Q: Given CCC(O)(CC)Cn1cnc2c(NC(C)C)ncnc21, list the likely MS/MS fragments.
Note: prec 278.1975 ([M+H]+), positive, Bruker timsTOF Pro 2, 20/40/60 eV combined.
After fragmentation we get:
92.0243:3 94.0405:4 119.0356:24 136.0622:100 178.1091:11 236.1510:16 278.1981:88
Ion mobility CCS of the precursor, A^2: 169.3
